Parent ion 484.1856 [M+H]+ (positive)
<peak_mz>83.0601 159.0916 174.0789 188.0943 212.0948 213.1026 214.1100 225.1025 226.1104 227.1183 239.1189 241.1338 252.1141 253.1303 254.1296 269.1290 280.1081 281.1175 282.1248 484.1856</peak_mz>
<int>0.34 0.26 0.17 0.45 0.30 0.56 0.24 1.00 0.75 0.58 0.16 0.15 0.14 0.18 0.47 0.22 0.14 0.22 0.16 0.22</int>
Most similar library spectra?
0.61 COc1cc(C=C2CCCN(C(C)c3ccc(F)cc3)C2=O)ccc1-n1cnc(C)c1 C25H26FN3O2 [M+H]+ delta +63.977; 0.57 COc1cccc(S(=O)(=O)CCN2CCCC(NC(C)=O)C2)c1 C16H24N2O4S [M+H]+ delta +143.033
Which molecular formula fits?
C26H24F3N3O3
MS2 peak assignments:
227.1183 C14H15N2O+, 226.1104 C14H14N2O+, 225.1025 C14H13N2O+, 213.1026 C13H13N2O+, 212.0948 C13H12N2O+, 188.0943 C11H12N2O+, 159.0916 C10H11N2+, 83.0601 C4H7N2+
RDBE:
15
Structure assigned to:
gamma-Secretase Modulators
Can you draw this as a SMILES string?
COc1cc(C=C2CCC3COCC(c4cc(F)c(F)c(F)c4)N3C2=O)ccc1-n1cnc(C)c1
Instrument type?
Orbitrap ID-X
Which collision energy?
NCE 60
